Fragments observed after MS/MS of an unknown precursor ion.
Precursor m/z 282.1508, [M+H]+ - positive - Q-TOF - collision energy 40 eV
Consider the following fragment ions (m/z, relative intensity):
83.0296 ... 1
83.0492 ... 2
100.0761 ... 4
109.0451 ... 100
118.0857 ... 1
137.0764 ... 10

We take [M+H]+, so the intact neutral weighs 282.1508 - 1.0073 = 281.1435 Da.
Elemental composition C15H20FNO3 (+2.9 ppm, RDBE 6), picked from 17 formulas within 10 ppm.
Candidate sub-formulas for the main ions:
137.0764 C9H10F+, loss of C6H11NO3
109.0451 C7H6F+, loss of C8H15NO3; fluorobenzyl
100.0761 C5H10NO+, loss of C10H11FO2
For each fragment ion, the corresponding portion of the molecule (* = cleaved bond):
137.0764 *C(CC)c1ccc(F)cc1
109.0451 *C(*)c1ccc(F)cc1
Annotation: CCC(C(=O)NC(C)C(C)C(=O)O)c1ccc(F)cc1, C15H20FNO3
